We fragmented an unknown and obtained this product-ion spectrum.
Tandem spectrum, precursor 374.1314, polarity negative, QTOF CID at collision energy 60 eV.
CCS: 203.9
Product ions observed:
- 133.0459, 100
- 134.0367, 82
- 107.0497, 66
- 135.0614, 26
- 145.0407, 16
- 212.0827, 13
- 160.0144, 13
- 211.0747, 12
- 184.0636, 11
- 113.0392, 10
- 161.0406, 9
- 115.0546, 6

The [M-H]- assignment implies a neutral mass of 374.1314 + 1.0073 = 375.1387 Da.
Taking C22H18FN3O2 from the 103 candidates at 10 ppm (+1.0 ppm error, RDBE 15).
Proposed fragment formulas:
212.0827 C12H10N3O-, loss of C10H7FO
161.0406 C10H6FO-, loss of C12H11N3O
160.0144 C7H2N3O2-, loss of C15H15F
145.0407 C8H5N2O-, loss of C14H12FNO
135.0614 C9H8F-, loss of C13H9N3O2
133.0459 C9H6F-, loss of C13H11N3O2
115.0546 C9H7-, loss of C13H10FN3O2
113.0392 C9H5-, loss of C13H12FN3O2
107.0497 C7H7O-, loss of C15H10FN3O
Matched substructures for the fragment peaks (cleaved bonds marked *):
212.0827 *Nc1ccc(NC(=O)c2ccccc2)nc1
161.0406 *C(=O)C1CC1c1ccc(F)cc1
160.0144 *C(=O)Nc1ccc(NC(*)=O)nc1
135.0614 *C1CC1c1ccc(F)cc1
In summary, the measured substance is O=C(Nc1ccc(NC(=O)C2CC2c2ccc(F)cc2)cn1)c1ccccc1, of composition C22H18FN3O2.
